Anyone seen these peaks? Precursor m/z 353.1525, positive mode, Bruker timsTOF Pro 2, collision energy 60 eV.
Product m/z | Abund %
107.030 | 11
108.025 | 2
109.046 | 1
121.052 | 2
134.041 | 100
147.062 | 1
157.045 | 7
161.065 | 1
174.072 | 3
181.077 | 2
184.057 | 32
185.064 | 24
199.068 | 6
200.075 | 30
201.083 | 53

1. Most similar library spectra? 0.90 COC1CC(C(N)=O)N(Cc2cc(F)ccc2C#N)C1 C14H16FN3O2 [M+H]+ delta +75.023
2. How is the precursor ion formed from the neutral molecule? [M+H]+
3. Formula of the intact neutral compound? C18H17FN6O
4. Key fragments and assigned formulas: 201.083 C12H10FN2+, 184.057 C12H7FN+, 134.041 C8H5FN+
5. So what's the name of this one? 4-fluoro-2-{[(2S,4R)-4-methoxy-2-{[1,2,4]triazolo[4,3-a]pyrazin-3-yl}pyrrolidin-1-yl]methyl}benzonitrile
6. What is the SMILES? COC1CC(c2nnc3cnccn23)N(Cc2cc(F)ccc2C#N)C1
